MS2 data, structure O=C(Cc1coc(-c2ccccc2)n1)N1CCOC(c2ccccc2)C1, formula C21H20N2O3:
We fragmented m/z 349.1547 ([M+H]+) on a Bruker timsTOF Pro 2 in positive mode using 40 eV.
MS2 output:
Peak m/z,Relative,Annotation
77.039,122,C6H5+
91.055,136,C7H7+
103.055,897,C8H7+
105.034,382,C7H5O+
105.070,111,C8H9+
117.071,114,C9H9+
118.066,80,C8H8N+
119.073,88,C8H9N+
120.081,154,C8H10N+
129.070,213,C10H9+
130.066,390,C9H8N+
144.081,109,C10H10N+
146.097,238,C10H12N+
158.061,428,C10H8NO+
164.107,1000,C10H14NO+
186.055,282,C11H8NO2+
190.087,193,C11H12NO2+
229.097,75,C13H13N2O2+
246.113,61,
331.145,151,C21H19N2O2+
CCS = 187.7
